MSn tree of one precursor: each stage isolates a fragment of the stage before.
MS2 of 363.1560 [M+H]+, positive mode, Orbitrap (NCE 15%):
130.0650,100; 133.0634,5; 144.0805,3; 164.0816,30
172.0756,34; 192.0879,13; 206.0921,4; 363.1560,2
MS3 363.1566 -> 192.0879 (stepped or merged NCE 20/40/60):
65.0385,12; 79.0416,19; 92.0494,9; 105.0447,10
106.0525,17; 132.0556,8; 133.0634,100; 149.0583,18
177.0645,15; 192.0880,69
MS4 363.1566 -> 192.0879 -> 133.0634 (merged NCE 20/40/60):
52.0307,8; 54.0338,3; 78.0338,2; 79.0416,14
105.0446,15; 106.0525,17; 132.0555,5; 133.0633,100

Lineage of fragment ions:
C19H19N6O2+ -(C11H9NO)-> C8H10N5O+
1. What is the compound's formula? C19H18N6O2
2. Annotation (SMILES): COc1ccc(NC(=O)CCc2c[nH]c3ccccc23)cc1-n1cnnn1
